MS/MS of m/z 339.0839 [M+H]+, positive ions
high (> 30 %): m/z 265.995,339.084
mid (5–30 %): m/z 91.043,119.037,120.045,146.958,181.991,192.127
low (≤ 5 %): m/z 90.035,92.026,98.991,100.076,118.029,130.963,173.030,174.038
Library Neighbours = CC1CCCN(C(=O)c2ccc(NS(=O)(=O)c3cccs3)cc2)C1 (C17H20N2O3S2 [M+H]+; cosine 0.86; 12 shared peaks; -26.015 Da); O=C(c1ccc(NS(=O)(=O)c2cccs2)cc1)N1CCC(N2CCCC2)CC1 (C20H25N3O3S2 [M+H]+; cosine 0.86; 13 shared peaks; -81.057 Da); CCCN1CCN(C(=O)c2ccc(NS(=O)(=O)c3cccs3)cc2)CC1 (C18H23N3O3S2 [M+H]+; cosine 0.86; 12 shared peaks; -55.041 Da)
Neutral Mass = 338.0759
Formula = C15H18N2O3S2
Fragments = 265.995 C11H8NO3S2+, 181.991 C7H4NO3S+, 119.037 C7H5NO+
Smiles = c1cc(NS(=O)(=O)c2cccs2)ccc1C(=O)N(CC)CC
Name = N,N-diethyl-4-(thiophene-2-sulfonamido)benzamide
Instrument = Bruker timsTOF Pro 2
Collision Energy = 20/40/60 eV combined
Ccs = 180.5
